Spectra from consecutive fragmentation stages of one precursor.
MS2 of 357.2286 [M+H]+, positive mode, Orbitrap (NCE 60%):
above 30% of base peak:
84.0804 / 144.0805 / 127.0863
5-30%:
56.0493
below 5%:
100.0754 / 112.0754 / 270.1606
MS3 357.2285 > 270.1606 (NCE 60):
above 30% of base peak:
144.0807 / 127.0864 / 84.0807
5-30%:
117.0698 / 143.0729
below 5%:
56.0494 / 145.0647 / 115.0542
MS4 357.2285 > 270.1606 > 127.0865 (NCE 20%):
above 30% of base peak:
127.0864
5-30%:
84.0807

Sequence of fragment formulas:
C20H29N4O2+ -(C4H9NO)-> C16H20N3O+ -(C10H9N)-> C6H11N2O+
Q: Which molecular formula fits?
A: C20H28N4O2
Q: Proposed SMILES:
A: O=C(NCCc1c[nH]c2ccccc12)N1CCCC1CN1CCOCC1
